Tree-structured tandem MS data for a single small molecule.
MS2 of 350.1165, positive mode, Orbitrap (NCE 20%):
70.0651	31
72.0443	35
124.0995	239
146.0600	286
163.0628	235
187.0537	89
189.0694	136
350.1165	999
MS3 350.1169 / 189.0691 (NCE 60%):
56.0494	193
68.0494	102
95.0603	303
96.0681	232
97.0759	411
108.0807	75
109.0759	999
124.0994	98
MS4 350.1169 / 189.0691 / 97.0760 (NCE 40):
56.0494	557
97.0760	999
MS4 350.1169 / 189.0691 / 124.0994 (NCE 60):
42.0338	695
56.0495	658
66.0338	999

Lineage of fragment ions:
C16H20N3O4S+, minus C9H7NO2 gives C7H13N2O2S+, minus C2H4O2S gives C5H9N2+
C16H20N3O4S+, minus C9H7NO2 gives C7H13N2O2S+, minus HO2S gives C7H12N2+
Precursor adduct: [M+H]+
Assigned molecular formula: C16H19N3O4S
Structure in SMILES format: CCn1nc(C)c(S(=O)(=O)N2CCc3cc(C(=O)O)ccc32)c1C
